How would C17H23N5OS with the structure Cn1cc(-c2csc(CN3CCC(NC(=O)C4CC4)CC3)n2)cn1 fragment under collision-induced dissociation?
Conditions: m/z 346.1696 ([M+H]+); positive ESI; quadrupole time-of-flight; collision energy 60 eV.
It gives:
<pre>
138.0251;1000 <C6H6N2S+>
70.0657;561 <C4H8N+>
138.0919;518 <C8H12NO+>
113.1079;171 <C6H13N2+>
69.0342;162 <C4H5O+>
111.0141;68 <C5H5NS+>
110.0061;50 <C5H4NS+>
178.0439;49 <C8H8N3S+>
137.0171;44 <C6H5N2S+>
152.1077;43 <C9H14NO+>
96.0811;42 <C6H10N+>
124.0763;29 <C7H10NO+>
108.9981;24 <C5H3NS+>
</pre>
